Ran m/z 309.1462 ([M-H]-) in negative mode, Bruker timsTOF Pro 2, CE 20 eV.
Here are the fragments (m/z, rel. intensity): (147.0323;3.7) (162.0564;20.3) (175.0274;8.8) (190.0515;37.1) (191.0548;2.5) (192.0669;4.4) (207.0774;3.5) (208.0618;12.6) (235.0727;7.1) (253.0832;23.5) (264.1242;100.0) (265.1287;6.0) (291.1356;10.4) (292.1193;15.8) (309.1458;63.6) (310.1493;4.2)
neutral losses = H3N (ammonia) to 292.1193; H2O (water) to 291.1356; CH3NO (formamide (or NH3 + CO)) to 264.1242; C4H8 (butene) to 253.0832
formula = C15H22N2O5
smiles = COc1ccc(C(=O)NCC(O)C(N)=O)c(OCC(C)C)c1
